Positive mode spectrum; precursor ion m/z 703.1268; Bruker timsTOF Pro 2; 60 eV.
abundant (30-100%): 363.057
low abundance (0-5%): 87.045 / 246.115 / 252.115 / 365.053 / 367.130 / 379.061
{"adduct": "[2M+Na]+", "formula": "C15H14F2N2O3S", "smiles": "c1ccc(CNS(=O)(=O)Cc2c(F)cccc2F)cc1C(N)=O"}
